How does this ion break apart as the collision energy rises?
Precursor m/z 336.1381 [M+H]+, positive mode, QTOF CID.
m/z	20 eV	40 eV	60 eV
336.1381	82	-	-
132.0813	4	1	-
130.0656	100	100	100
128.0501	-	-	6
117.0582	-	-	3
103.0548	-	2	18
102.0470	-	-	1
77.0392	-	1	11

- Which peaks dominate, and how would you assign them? 130.0656 C9H8N+, 77.0392 C6H5+
- Molecular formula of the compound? C16H21N3O3S
- Structure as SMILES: CCS(=O)(=O)N1CCN(C(=O)Cn2ccc3ccccc32)CC1
- Annotated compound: 1-[4-(ethanesulfonyl)piperazin-1-yl]-2-(1H-indol-1-yl)ethan-1-one
